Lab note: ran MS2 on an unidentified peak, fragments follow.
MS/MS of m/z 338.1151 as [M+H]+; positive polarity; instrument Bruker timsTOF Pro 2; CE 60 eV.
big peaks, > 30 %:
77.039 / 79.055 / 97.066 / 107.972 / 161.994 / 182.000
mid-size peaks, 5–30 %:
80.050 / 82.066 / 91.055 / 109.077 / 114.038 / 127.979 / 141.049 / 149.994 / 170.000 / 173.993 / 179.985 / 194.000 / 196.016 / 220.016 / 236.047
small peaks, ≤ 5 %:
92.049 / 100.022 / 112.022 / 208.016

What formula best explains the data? C13H18F3N3O2S. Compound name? 2,2-dimethyl-4-[3-(trifluoromethyl)-1,2,4-thiadiazol-5-yl]-1,8-dioxa-4-azaspiro[5.5]undecane. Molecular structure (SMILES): c1(N2CC(C)(C)OC3(CCCOC3)C2)nc(C(F)(F)F)ns1.
